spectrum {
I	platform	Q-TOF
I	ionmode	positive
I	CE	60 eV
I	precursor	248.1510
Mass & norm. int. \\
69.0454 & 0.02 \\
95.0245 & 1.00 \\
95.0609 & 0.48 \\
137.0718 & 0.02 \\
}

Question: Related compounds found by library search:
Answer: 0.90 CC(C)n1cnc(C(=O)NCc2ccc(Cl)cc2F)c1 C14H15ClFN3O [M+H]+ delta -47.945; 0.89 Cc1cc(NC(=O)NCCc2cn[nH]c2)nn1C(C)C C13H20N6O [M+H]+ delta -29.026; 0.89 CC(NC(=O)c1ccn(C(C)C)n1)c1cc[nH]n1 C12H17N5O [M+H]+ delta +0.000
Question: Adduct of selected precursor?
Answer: [M+H]+
Question: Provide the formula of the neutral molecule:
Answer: C12H17N5O
Question: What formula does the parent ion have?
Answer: C12H18N5O+
Question: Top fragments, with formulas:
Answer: 95.0609 C5H7N2+; 95.0245 C4H3N2O+
Question: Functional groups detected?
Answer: amide; imidazole; pyrazole
Question: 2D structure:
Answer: c1cc(C(=O)NC(C)c2ncc[nH]2)nn1C(C)C
